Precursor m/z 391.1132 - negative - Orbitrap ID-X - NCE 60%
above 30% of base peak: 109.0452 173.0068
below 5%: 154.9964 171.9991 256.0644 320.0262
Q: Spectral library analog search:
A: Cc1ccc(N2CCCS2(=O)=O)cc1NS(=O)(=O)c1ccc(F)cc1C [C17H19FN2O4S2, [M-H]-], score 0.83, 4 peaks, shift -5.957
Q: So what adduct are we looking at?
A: [M-H]-
Q: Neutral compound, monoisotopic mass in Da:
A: 392.1206
Q: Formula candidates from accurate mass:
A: C12H29N2O6PS2 (0.0 ppm), C19H21FN2O4S (-0.3 ppm), C17H23F2O6P (+1.1 ppm), C20H22FO5P (+4.0 ppm), C21H23Cl2FN2 (-4.5 ppm); 84 CHNOPSFCl formulas within 5 ppm
Q: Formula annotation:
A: C19H21FN2O4S
Q: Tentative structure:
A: Cc1cc(F)ccc1S(=O)(=O)Nc1ccc2c(c1)N(C)C(=O)C(C)(C)CO2
